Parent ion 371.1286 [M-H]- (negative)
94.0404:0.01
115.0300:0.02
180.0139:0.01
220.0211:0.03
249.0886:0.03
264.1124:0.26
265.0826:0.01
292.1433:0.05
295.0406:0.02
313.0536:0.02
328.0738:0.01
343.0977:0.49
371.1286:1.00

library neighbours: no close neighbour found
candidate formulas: C15H26ClFO7 (+2.1 ppm), C17H20N6O2S (-2.6 ppm), C11H25ClN6O4S (+3.3 ppm), C17H25O7P (+5.6 ppm), C16H27ClF2O3S (+5.7 ppm); 106 CHNOPSFCl formulas within 10 ppm
formula: C17H20N6O2S
smiles: Cn1c(CNc2ncnc3ccc(S(C)(=O)=O)cc23)nnc1C1CCC1
instrument: Bruker timsTOF Pro 2
collision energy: 20/40/60 eV combined
ccs: 199.4
